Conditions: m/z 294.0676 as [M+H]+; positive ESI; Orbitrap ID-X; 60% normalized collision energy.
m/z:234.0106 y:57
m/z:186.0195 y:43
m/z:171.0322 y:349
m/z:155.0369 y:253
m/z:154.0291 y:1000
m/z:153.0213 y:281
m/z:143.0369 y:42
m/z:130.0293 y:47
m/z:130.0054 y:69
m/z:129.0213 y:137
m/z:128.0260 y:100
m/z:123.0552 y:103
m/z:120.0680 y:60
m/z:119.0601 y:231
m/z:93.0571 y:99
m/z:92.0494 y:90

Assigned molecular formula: C10H16ClN3O3S
Predicted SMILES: CCNc1ncc(S(=O)(=O)NCCOC)cc1Cl
